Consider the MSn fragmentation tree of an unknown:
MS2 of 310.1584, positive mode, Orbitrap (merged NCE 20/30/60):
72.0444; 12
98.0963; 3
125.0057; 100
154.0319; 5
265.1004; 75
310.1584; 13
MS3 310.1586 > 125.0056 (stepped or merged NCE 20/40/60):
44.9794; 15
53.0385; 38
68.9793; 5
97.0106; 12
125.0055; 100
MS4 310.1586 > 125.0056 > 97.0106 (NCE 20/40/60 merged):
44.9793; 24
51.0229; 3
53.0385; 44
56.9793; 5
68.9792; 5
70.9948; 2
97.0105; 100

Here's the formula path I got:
C15H24N3O2S+ -(C9H19N3O)-> C6H5OS+ -(CO)-> C5H5S+
1. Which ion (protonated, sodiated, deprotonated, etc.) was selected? [M+H]+
2. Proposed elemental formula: C15H23N3O2S
3. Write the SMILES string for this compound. CN(C)C(=O)N1CCC(CNC(=O)c2cc(C)cs2)CC1
